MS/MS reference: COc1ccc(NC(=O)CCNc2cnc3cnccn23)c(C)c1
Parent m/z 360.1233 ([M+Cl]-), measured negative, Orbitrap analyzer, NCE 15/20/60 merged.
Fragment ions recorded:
41.0027:0.100
121.0525:0.154
136.0760:0.046
163.0632:0.031
178.0868:0.067
324.1466:1.000
360.1233:0.406
